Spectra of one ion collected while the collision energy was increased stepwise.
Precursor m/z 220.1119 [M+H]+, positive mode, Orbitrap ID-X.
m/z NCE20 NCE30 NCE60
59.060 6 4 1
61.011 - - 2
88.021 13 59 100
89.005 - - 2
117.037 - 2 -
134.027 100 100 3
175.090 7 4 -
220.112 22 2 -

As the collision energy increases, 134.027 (C4H8NO2S+) gives way to 88.021 (C3H6NS+) as the dominant ion.
1. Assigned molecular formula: C8H17N3O2S
2. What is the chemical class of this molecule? Carboxylic acids and derivatives
3. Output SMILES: CC(N)=NCCSCCC(N)C(=O)O
